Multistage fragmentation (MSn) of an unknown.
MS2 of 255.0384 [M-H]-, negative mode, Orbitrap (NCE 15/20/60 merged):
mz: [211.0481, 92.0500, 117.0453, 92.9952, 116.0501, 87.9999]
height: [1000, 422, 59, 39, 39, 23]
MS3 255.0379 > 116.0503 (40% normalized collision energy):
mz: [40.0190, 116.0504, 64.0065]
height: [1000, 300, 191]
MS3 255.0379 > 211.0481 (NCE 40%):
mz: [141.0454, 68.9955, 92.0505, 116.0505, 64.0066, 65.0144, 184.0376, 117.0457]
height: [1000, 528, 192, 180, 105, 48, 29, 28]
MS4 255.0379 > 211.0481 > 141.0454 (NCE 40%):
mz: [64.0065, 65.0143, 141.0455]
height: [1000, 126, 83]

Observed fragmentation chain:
C11H6F3N2O2- -(CO2)-> C10H6F3N2- -(CHF3)-> C9H5N2-
1. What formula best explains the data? C11H7F3N2O2
2. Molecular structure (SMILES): O=C(O)c1cnn(-c2ccccc2)c1C(F)(F)F
